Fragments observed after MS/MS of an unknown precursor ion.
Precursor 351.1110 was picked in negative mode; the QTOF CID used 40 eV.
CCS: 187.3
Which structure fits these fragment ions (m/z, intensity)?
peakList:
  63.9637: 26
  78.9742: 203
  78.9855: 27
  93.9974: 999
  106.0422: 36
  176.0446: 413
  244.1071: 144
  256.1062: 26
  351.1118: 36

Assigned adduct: [M-H]-. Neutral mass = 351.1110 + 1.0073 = 352.1183 Da.
formula_candidates=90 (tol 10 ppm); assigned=C13H19F3N4O2S; error=+0.6 ppm; rdbe=5
Going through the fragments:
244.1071 C11H13F3N3-, loss of C2H5NO2S
176.0446 C6H5F3N3-, loss of C7H13NO2S
93.9974 CH4NO2S-, loss of C12H14F3N3
78.9742 HNO2S-, loss of C13H17F3N3
Annotated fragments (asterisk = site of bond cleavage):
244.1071 *C1CCN(c2nc(C)cc(C(F)(F)F)n2)CC1
176.0446 *N(*)c1nc(C)cc(C(F)(F)F)n1
93.9974 *NS(C)(=O)=O
78.9742 *NS(*)(=O)=O
These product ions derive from Cc1cc(C(F)(F)F)nc(N2CCC(CNS(C)(=O)=O)CC2)n1, molecular formula C13H19F3N4O2S.
